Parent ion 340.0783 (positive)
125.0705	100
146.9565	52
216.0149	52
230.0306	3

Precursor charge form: [M+H]+. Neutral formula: C14H17N3O3S2. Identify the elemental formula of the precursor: C14H18N3O3S2+. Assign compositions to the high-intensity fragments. 216.0149 C8H10NO2S2+; 146.9565 C4H3O2S2+; 125.0705 C6H9N2O+. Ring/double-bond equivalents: 8. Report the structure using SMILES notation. Cc1cc(C)nc(OC2CCN(S(=O)(=O)c3cccs3)C2)n1. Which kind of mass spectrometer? Orbitrap ID-X. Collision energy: NCE 30.
